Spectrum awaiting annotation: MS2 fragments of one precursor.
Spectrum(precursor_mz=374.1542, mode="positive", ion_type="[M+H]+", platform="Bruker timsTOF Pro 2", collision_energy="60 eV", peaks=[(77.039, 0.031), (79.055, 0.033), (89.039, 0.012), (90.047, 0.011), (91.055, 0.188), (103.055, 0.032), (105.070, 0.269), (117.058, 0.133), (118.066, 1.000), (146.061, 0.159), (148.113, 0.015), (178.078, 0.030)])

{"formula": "C19H23N3O3S", "smiles": "CN(C)Cc1ccccc1CNS(=O)(=O)c1ccc2c(c1)C(=O)NCC2"}
